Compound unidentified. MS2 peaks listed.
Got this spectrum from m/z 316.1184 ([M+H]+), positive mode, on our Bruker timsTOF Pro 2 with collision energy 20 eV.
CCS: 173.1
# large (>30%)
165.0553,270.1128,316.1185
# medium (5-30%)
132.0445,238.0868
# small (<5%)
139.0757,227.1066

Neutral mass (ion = [M+H]+): 316.1184 - 1.0073 = 315.1111 Da.
Considering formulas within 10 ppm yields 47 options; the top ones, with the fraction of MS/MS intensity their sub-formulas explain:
C10H17N7O3S -0.7 ppm, 100%
C17H17NO5 +1.4 ppm, 100%
C14H18FNO6 -2.2 ppm, 100%
C10H15ClFN9 -3.7 ppm, 100%
Equal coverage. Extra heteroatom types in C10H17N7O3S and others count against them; C17H17NO5 stands (+1.4 ppm, RDBE 10).
MS2 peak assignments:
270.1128 C16H16NO3+, loss of formic acid (or H2O + CO) (CH2O2)
238.0868 C15H12NO2+, loss of C2H6O3
165.0553 C9H9O3+, loss of C8H9NO2
132.0445 C8H6NO+, loss of C9H12O4
Everything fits COc1ccc(C(=O)Nc2cccc(CC(=O)O)c2)c(OC)c1, a C17H17NO5 molecule.
